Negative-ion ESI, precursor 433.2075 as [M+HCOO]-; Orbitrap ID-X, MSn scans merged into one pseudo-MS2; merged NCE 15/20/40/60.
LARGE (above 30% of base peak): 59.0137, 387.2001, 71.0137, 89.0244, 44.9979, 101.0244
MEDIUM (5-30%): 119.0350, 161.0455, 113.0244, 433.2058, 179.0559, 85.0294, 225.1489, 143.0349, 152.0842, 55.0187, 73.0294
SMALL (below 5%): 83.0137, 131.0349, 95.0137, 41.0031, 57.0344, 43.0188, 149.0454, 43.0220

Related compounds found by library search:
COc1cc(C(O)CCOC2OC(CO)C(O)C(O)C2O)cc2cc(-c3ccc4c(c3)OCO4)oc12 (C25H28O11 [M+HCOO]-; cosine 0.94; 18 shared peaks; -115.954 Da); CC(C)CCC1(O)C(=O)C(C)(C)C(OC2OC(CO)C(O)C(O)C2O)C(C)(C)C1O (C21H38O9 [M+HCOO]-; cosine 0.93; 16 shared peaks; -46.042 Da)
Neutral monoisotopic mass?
388.2097
MolecularFormula:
C19H32O8
Major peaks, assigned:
89.0244 C3H5O3-, 71.0137 C3H3O2-, 59.0137 C2H3O2-
Substructure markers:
113.0244 = hexuronic-acid or hexose ring fragment, 59.0137 = acetate or sugar cross-ring ion
Which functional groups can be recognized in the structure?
ketone, alcohol, glycoside
Structure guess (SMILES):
C1(C)=CC(=O)CC(C)(C)C1(O)CCC(C)OC1OC(CO)C(O)C(O)C1O
Identified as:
icariside B5
Organisms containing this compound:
Sarcandra glabra, Camellia sinensis
